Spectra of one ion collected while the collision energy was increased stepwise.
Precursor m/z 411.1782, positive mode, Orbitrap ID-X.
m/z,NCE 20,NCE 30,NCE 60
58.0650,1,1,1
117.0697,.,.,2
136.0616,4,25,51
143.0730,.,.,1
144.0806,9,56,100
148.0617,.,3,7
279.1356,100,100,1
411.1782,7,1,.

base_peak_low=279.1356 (C15H15N6+); base_peak_high=144.0806 (C10H10N+)
Question: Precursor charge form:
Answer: [M+H]+
Question: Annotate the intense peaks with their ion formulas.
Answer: 279.1356 C15H15N6+; 144.0806 C10H10N+; 136.0616 C5H6N5+
Question: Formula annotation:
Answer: C20H22N6O4
Question: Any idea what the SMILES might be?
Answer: OCC1OC(n2cnc3c(NCCc4c[nH]c5ccccc45)ncnc32)C(O)C1O
Question: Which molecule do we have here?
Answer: A2AR-agonist-1
